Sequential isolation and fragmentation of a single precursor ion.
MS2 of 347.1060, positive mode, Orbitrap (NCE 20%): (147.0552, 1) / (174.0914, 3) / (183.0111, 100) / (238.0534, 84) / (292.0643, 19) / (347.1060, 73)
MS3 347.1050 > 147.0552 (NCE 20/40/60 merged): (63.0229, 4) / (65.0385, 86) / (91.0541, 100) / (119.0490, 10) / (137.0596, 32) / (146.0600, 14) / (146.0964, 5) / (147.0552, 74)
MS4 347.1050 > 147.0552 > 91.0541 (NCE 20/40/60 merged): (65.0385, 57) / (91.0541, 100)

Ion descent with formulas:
C17H19N2O4S+ -(C9H12O3S)-> C8H7N2O+ -(CN2O)-> C7H7+
- Ion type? [M+H]+
- Deduce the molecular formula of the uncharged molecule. C17H18N2O4S
- Give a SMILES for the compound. Cc1cc(OC2CN(S(=O)(=O)c3ccc4c(c3)CCO4)C2)ccn1
